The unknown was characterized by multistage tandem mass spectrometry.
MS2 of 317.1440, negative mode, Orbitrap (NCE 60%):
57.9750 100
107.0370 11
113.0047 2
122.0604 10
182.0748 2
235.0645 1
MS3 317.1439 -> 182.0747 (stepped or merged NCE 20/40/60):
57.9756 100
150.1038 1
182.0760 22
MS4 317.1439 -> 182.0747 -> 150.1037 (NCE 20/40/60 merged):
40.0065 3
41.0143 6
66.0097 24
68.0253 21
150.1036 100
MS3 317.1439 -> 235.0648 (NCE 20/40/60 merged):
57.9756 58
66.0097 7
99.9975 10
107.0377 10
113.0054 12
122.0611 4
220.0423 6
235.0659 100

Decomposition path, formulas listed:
C16H21N4OS- -(C8H9NO)-> C8H12N3S- -(S)-> C8H12N3-
C16H21N4OS- -(C6H10)-> C10H11N4OS-
- Adduct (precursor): [M-H]-
- Suggest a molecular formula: C16H22N4OS
- Structure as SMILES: COc1cccc(NCc2n[nH]c(=S)n2C2CCCCC2)c1
